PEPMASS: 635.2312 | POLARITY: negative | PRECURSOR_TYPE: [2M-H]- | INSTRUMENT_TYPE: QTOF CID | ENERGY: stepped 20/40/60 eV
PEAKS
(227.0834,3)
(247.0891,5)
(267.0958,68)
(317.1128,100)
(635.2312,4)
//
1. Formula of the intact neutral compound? C14H17F3N2O3
2. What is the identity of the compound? 5-[4-(hydroxymethyl)-4-(trifluoromethyl)piperidine-1-carbonyl]-4-methyl-1,2-dihydropyridin-2-one
3. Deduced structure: Cc1cc(=O)[nH]cc1C(=O)N1CCC(CO)(C(F)(F)F)CC1
